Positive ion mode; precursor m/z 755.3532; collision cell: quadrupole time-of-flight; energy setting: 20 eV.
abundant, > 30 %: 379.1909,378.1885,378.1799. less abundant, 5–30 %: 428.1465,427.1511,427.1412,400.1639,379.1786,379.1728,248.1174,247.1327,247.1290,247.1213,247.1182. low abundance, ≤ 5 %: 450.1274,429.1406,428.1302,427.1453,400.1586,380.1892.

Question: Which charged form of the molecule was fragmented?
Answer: [2M+H]+
Question: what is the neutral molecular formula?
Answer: C22H23N3O3
Question: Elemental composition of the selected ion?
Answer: C44H47N6O6+
Question: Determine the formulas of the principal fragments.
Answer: 378.1799 C22H24N3O3+, 247.1213 C17H15N2+
Question: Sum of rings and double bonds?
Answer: 13
Question: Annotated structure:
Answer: O=C(O)C1(CNCc2cn(Cc3ccccc3)nc2-c2ccccc2)COC1
